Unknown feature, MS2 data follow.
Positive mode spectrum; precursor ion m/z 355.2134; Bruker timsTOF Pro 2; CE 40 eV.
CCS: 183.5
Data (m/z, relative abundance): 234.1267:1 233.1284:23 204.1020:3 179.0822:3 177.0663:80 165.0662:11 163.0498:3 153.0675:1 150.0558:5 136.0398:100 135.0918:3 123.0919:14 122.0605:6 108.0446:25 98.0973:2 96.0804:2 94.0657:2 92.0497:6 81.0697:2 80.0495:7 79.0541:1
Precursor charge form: [M+H]+
Neutral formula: C20H26N4O2
What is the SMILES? Cc1cc(C(=O)N2CCCC(N(C)Cc3ccccn3)CC2)cc(O)n1
